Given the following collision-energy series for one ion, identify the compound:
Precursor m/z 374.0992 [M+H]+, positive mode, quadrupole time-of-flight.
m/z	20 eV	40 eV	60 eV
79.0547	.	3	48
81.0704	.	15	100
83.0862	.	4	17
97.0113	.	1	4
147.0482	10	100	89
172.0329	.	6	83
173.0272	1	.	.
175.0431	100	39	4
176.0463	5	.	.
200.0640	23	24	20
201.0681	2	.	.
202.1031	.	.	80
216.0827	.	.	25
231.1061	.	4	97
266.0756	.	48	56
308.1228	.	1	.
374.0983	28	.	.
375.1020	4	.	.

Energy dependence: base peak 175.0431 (C7H11O3S+) at low CE -> 81.0704 (C6H9+) at high CE.
Identify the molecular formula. C17H21ClFNO3S. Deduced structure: Cc1c(F)cc(Cl)c2c1CCCN2C(=O)CC1CCCS(=O)(=O)C1. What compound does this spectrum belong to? 3-[2-(8-chloro-6-fluoro-5-methyl-1,2,3,4-tetrahydroquinolin-1-yl)-2-oxoethyl]-1lambda6-thiane-1,1-dione.
